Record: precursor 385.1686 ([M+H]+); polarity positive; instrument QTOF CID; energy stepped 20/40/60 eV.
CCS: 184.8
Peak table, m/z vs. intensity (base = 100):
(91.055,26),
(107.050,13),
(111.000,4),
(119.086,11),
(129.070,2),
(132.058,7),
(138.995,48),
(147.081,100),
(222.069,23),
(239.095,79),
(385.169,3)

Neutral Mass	384.1605
Precursor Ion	C22H26ClN2O2+
Fragments	239.095 C12H16ClN2O+; 222.069 C12H13ClNO+; 147.081 C10H11O+; 138.995 C7H4ClO+; 91.055 C7H7+
Diagnostic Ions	91.055 = benzyl/tropylium
Formula	C22H25ClN2O2
Rdbe	11
Groups	amide, secondary amine, benzene ring, piperidine, aryl chloride
Smiles	O=C(c1ccccc1Cl)N1CCC(NC2CCCOc3ccccc32)CC1
